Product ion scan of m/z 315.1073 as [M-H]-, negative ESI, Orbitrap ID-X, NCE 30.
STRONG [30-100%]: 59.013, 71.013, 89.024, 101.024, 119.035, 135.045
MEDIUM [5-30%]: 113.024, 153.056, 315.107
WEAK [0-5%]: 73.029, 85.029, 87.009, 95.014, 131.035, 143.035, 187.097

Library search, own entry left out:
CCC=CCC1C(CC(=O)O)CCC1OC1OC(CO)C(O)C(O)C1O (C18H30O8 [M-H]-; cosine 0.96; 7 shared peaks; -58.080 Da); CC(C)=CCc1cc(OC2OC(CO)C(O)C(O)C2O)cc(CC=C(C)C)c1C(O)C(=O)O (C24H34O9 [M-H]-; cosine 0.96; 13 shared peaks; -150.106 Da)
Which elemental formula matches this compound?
C14H20O8
Rings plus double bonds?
5
Class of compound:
Organooxygen compounds / Carbohydrates and carbohydrate conjugates
NP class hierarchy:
Shikimates and Phenylpropanoids / Phenylethanoids (C6-C2)
Detected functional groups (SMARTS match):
phenol; alcohol; glycoside; benzene ring
Annotated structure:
OCC1OC(OCCc2ccc(O)c(O)c2)C(O)C(O)C1O
Give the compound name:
dopaol beta-D-glucoside
Which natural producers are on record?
Sargentodoxa cuneata, Marchantia polymorpha and 5 more
